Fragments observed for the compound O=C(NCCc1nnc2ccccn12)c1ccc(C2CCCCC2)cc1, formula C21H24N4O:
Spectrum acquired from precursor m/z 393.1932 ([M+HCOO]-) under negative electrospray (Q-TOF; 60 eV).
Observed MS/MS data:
132.0567[100] "C7H6N3-", 91.0302[56], 103.0297[7] "C6H3N2-", 89.0253[5], 142.0423[3] "C8H4N3-", 202.1242[3] "C13H16NO-"
Collision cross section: 206.6
